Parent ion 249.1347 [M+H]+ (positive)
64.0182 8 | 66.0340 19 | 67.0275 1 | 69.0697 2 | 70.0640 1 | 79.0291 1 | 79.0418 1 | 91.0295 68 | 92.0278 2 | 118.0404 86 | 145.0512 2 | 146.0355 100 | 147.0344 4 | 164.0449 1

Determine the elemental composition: C12H16N4O2. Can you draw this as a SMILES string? CC(O)C(C)(C)NC(=O)c1cn2cccnc2n1. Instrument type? Bruker timsTOF Pro 2. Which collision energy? 60 eV. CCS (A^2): 157.8.
